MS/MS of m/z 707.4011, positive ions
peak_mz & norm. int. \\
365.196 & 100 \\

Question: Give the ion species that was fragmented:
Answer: [2M+Na]+
Question: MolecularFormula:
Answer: C19H26N4O2
Question: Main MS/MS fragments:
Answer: 365.196 C19H26N4NaO2+
Question: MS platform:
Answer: Bruker timsTOF Pro 2
Question: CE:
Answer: 40 eV
Question: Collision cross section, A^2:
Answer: 277.6
